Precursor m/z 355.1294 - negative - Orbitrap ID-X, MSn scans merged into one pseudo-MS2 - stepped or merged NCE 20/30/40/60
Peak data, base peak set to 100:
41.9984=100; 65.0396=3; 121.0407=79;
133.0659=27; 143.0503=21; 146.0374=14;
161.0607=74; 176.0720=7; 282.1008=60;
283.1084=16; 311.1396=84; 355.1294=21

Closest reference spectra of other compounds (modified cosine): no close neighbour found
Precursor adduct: [M-H]-
Neutral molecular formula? C19H20N2O5
Key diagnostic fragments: 41.9984 = cyanate
Groups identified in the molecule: carboxylic acid; amide; benzene ring; pyridine
Tentative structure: c1c2c(cc(CNC(=O)c3cccc(C(=O)O)n3)c1OCC)OC(C)C2
